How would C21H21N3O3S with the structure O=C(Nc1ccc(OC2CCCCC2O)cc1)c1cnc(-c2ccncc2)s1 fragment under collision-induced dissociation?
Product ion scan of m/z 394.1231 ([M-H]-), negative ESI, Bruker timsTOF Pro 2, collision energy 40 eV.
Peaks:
78.035  22 C5H4N- / 106.030  64 C6H4NO-
134.025  999 C7H4NO2- / 161.018  916 C8H5N2S-
294.035  111 C15H8N3O2S- / 295.043  341
CCS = 207.8
